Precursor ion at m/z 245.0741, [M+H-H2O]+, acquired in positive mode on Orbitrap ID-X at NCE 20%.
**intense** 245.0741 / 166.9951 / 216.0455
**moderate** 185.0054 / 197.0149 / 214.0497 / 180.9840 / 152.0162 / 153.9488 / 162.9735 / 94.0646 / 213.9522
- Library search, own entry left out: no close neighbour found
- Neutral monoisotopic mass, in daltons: 262.0776
- Predicted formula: C13H14N2O2S
- Rings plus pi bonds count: 8
- Compound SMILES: c12ccccc1nc(N1CCCC(C(=O)O)C1)s2
